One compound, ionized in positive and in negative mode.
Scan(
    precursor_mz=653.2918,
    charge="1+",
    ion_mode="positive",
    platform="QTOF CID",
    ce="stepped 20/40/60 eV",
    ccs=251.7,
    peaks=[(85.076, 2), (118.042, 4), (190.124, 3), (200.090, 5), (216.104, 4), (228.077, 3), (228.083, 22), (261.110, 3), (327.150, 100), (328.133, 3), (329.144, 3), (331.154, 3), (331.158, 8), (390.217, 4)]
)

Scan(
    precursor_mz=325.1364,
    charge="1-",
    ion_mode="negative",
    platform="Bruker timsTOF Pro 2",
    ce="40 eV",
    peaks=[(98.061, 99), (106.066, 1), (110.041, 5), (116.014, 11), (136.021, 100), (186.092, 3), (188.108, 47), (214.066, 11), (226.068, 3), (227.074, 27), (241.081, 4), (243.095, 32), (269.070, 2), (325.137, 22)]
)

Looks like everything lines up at 326.1423 from 653.2918 as [2M+H]+, 326.1437 from 325.1364 as [M-H]- neutral.
Question: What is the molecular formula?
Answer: C19H19FN2O2
Question: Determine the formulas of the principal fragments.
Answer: from the [M-H]- precursor, 243.095 C14H12FN2O-; 188.108 C12H14NO-; 136.021 C7H3FNO-; 116.014 C7H2NO-; 98.061 C5H8NO-
Question: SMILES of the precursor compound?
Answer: CC1CC1C(=O)NCc1ccc(C(=O)Nc2ccc(F)cc2)cc1
